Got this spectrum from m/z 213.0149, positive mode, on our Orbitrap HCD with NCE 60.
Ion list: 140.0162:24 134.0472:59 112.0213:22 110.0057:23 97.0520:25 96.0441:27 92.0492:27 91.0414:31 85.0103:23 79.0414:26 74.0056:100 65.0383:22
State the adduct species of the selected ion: [M+H]+. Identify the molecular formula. C8H8N2OS2. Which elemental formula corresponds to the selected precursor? C8H9N2OS2+. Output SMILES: CSC1=N[S+]([O-])c2ccccc2N1.
